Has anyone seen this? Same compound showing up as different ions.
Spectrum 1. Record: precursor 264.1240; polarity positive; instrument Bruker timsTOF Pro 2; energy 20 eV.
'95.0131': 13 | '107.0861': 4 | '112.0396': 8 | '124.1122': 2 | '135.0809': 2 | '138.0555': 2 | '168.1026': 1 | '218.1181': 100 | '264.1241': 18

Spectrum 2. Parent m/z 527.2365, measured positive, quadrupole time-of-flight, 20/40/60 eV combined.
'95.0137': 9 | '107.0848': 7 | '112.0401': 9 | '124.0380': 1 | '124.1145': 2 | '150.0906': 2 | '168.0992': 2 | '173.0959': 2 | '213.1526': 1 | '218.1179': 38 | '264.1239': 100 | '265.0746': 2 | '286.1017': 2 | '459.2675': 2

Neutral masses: 263.1167 from 264.1240 as [M+H]+, 263.1146 from 527.2365 as [2M+H]+.
- What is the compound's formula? C14H17NO4
- Assign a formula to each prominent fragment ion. from the [2M+H]+ precursor, 218.1179 C13H16NO2+; 112.0401 C5H6NO2+; 107.0848 C8H11+; 95.0137 C5H3O2+
- SMILES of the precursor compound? O=C(O)C1CC2CCCCC2N1C(=O)c1ccco1
